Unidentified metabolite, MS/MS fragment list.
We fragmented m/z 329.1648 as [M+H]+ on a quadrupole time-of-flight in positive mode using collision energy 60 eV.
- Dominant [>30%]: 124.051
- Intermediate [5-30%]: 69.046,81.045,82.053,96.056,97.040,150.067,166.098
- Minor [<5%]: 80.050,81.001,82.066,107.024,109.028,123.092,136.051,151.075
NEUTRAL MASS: 328.1569
PRECURSOR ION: C14H25N4O3S+
FORMULA: C14H24N4O3S
RDBE: 5
NAME: 6-methyl-N-[1-methyl-3-(propan-2-yl)-1H-pyrazol-4-yl]-1,1-dioxo-1lambda6,4-thiazepane-4-carboxamide
SMILES: CC1CN(C(=O)Nc2cn(C)nc2C(C)C)CCS(=O)(=O)C1
